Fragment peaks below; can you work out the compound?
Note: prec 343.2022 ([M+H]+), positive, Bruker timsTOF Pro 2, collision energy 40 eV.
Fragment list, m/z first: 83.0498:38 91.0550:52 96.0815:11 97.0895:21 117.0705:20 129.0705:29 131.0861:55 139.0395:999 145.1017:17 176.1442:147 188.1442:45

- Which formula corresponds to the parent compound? C20H26N2O3
- Which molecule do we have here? 5-(hydroxymethyl)-3-methyl-N-{[(2S,3R)-1-methyl-2-phenylpiperidin-3-yl]methyl}furan-2-carboxamide
- Proposed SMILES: c1cccc(C2C(CNC(=O)c3oc(CO)cc3C)CCCN2C)c1
